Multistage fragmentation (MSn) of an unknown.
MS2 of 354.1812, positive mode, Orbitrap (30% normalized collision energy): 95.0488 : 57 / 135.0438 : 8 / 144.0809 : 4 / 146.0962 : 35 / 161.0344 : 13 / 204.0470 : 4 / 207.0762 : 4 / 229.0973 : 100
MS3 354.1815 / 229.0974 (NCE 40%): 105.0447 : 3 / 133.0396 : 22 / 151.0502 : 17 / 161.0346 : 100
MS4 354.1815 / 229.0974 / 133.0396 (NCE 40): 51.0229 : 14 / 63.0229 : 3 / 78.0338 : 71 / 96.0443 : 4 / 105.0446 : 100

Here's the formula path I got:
C20H24N3O3+, minus C7H11NO gives C13H13N2O2+, minus C6H8O gives C7H5N2O+
ADDUCT	[M+H]+
FORMULA	C20H23N3O3
SMILES	Cc1ccoc1CN(C)C(=O)c1ccc2c(c1)[nH]c(=O)n2C1CCCC1
